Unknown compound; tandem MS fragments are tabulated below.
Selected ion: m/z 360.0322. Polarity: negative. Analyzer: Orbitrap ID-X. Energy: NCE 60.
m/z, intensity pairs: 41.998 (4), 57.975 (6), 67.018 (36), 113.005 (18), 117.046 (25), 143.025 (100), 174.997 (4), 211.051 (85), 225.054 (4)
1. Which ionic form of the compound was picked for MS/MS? [M+Cl]-
2. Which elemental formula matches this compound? C15H11N5O2S
3. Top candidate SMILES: c1(C)nnc2sc(-c3ccc(NC(=O)c4ccco4)cc3)nn12
